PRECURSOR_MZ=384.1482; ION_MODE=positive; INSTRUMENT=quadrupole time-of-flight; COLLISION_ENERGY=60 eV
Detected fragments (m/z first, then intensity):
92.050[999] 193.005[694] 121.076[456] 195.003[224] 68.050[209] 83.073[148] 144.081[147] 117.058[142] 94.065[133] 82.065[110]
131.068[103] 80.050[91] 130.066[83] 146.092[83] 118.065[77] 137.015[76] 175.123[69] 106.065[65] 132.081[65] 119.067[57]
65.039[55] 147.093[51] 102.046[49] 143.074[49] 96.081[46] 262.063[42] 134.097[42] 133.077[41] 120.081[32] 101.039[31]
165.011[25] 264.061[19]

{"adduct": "[M+H]+", "neutral_mass": "383.1401", "fragments": "193.005 C10H6ClO2+, 144.081 C10H10N+, 121.076 C7H9N2+, 117.058 C8H7N+, 94.065 C6H8N+, 92.050 C6H6N+, 83.073 C5H9N+, 68.050 C4H6N+", "formula": "C21H22ClN3O2", "smiles": "Cc1c(C(=O)NC2CCN(Cc3ccccn3)CC2)oc2c(Cl)cccc12", "name": "7-chloro-3-methyl-N-{1-[(pyridin-2-yl)methyl]piperidin-4-yl}-1-benzofuran-2-carboxamide"}
